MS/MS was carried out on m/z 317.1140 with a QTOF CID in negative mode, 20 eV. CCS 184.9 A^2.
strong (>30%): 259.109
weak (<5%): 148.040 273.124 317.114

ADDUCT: [M-H]-
FORMULA: C16H18N2O5
PRECURSOR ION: C16H17N2O5-
FRAGMENTS: 259.109 C14H15N2O3-, 148.040 C8H6NO2-
GROUPS: carboxylic acid, amide, benzene ring
SMILES: Cc1cc(OCC(=O)O)ccc1NC(=O)Cc1c(C)noc1C
NAME: 2-{4-[2-(3,5-dimethyl-1,2-oxazol-4-yl)acetamido]-3-methylphenoxy}acetic acid
